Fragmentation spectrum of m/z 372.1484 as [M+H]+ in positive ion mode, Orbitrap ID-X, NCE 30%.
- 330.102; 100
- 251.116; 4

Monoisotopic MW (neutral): 371.1416
From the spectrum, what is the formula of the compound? C18H21N5O2S
Proposed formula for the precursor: C18H22N5O2S+
Q: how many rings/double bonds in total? 11
What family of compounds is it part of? Benzene and substituted derivatives / Benzenesulfonyl compounds
Structure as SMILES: c1nc(C)n(C(C)C)c1-c1ccnc(Nc2ccc(S(C)(=O)=O)cc2)n1
